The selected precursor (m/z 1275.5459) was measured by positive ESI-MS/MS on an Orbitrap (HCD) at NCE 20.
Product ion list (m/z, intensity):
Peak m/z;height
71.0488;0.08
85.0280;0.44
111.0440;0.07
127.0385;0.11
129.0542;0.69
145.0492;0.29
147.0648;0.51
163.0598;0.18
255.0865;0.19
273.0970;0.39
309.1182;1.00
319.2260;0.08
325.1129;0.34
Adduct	[M+H]+
Neutral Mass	1274.5415
Fragments	163.0598 C6H11O5+; 147.0648 C6H11O4+; 145.0492 C6H9O4+; 129.0542 C6H9O3+; 85.0280 C4H5O2+
Formula	C56H90O32
Name	Rebaudioside n
Smiles	C=C1CC23CCC4C(C)(C(=O)OC5OC(CO)C(O)C(OC6OC(CO)C(O)C(O)C6O)C5OC5OC(C)C(O)C(O)C5O)CCCC4(C)C2CCC1(OC1OC(CO)C(O)C(OC2OC(CO)C(O)C(O)C2O)C1OC1OC(CO)C(O)C(O)C1O)C3
